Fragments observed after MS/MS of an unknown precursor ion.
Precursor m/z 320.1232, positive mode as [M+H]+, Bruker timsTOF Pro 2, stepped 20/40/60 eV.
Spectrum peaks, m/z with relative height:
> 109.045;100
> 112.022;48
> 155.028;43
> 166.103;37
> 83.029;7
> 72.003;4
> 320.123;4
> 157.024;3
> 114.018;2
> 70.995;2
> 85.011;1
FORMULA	C16H18FN3OS
GROUPS	urea, benzene ring, thiazole, aryl fluoride
SMILES	Cc1csc(CNC(=O)N(Cc2ccccc2F)C2CC2)n1
